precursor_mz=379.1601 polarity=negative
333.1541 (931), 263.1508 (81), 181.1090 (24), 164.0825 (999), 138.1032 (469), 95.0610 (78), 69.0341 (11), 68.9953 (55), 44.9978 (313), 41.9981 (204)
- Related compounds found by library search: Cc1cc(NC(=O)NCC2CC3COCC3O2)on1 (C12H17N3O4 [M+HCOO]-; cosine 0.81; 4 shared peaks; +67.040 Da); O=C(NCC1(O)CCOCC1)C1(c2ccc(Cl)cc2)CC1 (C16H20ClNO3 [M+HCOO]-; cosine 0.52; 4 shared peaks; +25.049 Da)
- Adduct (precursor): [M+HCOO]-
- Exact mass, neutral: 334.1617
- Formula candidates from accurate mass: C14H21F3N4O2 (+0.7 ppm), C15H26O8 (-2.6 ppm), C11H22F4N4O3 (-2.7 ppm), C13H25F3O6 (+4.7 ppm); 19 CHNOPSFCl formulas within 5 ppm
- What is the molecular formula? C14H21F3N4O2
- Give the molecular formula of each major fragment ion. 333.1541 C14H20F3N4O2-; 263.1508 C13H19N4O2-; 164.0825 C8H10N3O-; 138.1032 C7H12N3-; 95.0610 C5H7N2-; 68.9953 CF3-; 41.9981 CNO-
- Neutral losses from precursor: CH2O2 (formic acid from the adduct) to 333.1541
- Annotation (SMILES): Cc1cc(CC(C)NC(=O)N2CCC(O)(C(F)(F)F)CC2)n[nH]1
- Instrument: Orbitrap ID-X
- Which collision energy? merged NCE 15/20/60
